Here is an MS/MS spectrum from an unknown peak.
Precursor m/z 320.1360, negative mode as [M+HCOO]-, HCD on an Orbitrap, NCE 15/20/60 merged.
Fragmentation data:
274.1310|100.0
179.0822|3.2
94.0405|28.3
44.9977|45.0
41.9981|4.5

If [M+HCOO]- is correct, the neutral compound is 320.1360 - 44.9982 = 275.1378 Da.
Of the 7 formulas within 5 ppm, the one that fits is C13H17N5O2 (-1.6 ppm, RDBE 8).
Fragment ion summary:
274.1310 C13H16N5O2-, loss of formic acid from the adduct (CH2O2)
179.0822 C9H11N2O2-, loss of C5H7N3O2
94.0405 C4H4N3-, loss of C10H14N2O4
For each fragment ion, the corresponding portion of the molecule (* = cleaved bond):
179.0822 *CC1CC(c2nc(C)no2)CC1O
94.0405 *Nc1cnccn1
Spectrum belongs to (1R,2R,4S)-4-(3-methyl-1,2,4-oxadiazol-5-yl)-2-{[(pyrazin-2-yl)amino]methyl}cyclopentan-1-ol (C13H17N5O2); structure given as Cc1noc(C2CC(O)C(CNc3cnccn3)C2)n1.
